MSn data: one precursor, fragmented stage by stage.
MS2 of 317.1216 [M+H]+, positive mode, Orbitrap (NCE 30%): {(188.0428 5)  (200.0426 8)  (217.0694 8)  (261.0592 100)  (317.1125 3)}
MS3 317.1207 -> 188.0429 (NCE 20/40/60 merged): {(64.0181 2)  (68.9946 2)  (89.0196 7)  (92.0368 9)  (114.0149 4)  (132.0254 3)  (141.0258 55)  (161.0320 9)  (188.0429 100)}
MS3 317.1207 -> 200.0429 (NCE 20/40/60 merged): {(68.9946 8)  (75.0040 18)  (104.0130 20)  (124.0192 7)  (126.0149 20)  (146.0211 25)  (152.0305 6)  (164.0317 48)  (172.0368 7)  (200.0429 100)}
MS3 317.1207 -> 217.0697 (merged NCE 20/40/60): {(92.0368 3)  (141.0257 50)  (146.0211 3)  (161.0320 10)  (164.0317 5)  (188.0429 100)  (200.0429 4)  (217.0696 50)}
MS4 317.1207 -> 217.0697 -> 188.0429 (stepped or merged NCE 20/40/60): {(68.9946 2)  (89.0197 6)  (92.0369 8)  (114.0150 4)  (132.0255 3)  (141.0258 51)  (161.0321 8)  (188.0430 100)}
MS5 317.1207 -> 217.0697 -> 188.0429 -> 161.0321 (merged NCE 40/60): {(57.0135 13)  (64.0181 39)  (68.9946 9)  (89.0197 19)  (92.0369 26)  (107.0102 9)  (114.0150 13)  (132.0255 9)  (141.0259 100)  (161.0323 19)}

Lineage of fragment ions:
C13H16F3N4O2+ -(C6H11NO2)-> C7H5F3N3+
C13H16F3N4O2+ -(C5H11NO2)-> C8H5F3N3+
C13H16F3N4O2+ -(C5H8O2)-> C8H8F3N4+ -(CH3N)-> C7H5F3N3+ -(CHN)-> C6H4F3N2+
1. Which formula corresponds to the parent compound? C13H15F3N4O2
2. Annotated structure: CC(C)(C)OC(=O)NCc1nnc2cc(C(F)(F)F)ccn12
3. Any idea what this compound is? tert-butyl n-{[7-(trifluoromethyl)-[1,2,4]triazolo[4,3-a]pyridin-3-yl]methyl}carbamate
